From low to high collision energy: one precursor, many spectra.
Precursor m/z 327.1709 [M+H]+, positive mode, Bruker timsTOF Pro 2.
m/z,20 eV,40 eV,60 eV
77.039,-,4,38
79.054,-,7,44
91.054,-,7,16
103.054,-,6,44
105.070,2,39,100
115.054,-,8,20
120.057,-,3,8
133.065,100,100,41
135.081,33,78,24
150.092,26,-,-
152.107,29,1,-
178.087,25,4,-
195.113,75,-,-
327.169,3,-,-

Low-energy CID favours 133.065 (C9H9O+), whereas high-energy CID favours 105.070 (C8H9+).
Product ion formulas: 195.113 C10H15N2O2+; 178.087 C10H12NO2+; 152.107 C9H14NO+; 150.092 C9H12NO+; 135.081 C9H11O+; 133.065 C9H9O+; 115.054 C9H7+; 105.070 C8H9+. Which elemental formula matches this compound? C19H22N2O3. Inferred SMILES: c12ccccc1CC(O)C2NC(=O)NCCc1cccc(OC)c1. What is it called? 3-[(1S,2R)-2-hydroxy-2,3-dihydro-1H-inden-1-yl]-1-[2-(3-methoxyphenyl)ethyl]urea.
